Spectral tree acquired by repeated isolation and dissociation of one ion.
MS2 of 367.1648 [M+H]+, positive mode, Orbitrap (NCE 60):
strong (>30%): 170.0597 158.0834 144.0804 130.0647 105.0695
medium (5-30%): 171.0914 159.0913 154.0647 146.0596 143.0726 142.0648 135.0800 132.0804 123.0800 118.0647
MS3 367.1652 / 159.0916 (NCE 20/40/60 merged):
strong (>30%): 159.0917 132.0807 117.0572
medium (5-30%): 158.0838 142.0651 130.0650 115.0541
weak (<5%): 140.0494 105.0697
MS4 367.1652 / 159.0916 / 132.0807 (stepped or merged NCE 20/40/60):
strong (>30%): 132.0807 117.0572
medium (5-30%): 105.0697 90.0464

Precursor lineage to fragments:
C21H23N2O4+, minus C11H12O4 gives C10H11N2+, minus CHN gives C9H10N+
FORMULA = C21H22N2O4
SMILES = Cc1ccc(C)c(OCC(=O)NC(Cc2c[nH]c3ccccc23)C(=O)O)c1
NAME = 2-[2-(2,5-dimethylphenoxy)acetamido]-3-(1H-indol-3-yl)propanoicacid
